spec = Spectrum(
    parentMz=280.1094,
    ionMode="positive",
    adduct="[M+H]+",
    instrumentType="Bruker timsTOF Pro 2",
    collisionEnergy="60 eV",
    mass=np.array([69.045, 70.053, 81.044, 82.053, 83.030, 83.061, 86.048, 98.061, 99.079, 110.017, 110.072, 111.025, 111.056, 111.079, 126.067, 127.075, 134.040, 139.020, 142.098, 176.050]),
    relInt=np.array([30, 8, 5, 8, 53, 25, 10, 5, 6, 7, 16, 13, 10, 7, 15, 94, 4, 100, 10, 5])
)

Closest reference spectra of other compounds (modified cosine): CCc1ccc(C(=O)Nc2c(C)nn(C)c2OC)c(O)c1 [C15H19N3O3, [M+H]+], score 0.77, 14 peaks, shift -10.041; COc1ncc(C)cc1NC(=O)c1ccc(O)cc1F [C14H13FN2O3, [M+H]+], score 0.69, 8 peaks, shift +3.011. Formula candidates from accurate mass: C13H14FN3O3 (+0.7 ppm), C14H18NO3P (-1.1 ppm), C10H15F2N3O4 (-3.4 ppm), C7H15FN7O2P (+4.4 ppm), C12H19ClFNO3 (-5.8 ppm); 26 CHNOPSFCl formulas within 10 ppm. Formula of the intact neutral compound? C13H14FN3O3. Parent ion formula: C13H15FN3O3+. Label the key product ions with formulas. 142.098 C6H12N3O+; 139.020 C7H4FO2+; 111.056 C5H7N2O+; 111.025 C6H4FO+; 110.072 C5H8N3+; 83.061 C4H7N2+; 83.030 C5H4F+; 82.053 C4H6N2+. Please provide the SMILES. COc1c(NC(=O)c2c(O)cccc2F)c(C)nn1C.
